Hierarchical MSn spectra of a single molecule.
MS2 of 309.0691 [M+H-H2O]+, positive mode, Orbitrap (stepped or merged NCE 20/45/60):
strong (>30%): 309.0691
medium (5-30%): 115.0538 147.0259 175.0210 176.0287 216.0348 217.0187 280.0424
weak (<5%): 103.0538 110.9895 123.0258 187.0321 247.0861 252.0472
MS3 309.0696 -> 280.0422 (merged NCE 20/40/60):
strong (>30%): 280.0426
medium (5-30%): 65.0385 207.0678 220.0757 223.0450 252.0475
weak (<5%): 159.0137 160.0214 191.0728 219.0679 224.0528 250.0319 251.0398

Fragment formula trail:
C17H13N2O2S+ -(CH3N)-> C16H10NO2S+
1. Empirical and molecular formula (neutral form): C17H14N2O3S
2. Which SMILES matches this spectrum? OC(CNc1nc2ccccc2o1)c1ccc(-c2ccco2)s1
